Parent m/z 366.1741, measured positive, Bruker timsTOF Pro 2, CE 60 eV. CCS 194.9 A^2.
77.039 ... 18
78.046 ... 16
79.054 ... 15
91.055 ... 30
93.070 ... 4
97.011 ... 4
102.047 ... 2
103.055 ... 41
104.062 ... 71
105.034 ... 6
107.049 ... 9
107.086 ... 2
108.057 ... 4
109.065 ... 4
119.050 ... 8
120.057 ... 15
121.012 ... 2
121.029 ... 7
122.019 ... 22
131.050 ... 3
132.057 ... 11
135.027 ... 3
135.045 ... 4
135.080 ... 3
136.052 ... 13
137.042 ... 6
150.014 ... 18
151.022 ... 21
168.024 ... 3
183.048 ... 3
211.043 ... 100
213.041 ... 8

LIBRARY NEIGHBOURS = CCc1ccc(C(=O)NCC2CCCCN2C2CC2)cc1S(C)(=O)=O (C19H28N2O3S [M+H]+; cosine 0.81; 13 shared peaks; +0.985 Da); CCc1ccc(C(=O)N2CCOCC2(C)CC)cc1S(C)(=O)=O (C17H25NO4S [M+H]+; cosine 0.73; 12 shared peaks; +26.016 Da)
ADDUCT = [M+H]+
NEUTRAL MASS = 365.1661
CANDIDATE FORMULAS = C19H27NO4S (+2.0 ppm), C22H24ClN3 (+2.6 ppm), C17H24FN5OS (-4.8 ppm), C11H24ClN9O3 (-6.1 ppm), C15H20F5N5 (+8.0 ppm); 58 CHNOPSFCl formulas within 10 ppm
FORMULA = C19H27NO4S
FRAGMENTS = 211.043 C10H11O3S+, 122.019 C7H6S+, 104.062 C8H8+, 103.055 C8H7+, 91.055 C7H7+
SMILES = CCc1ccc(C(=O)N2CCC(OCC3CC3)CC2)cc1S(C)(=O)=O
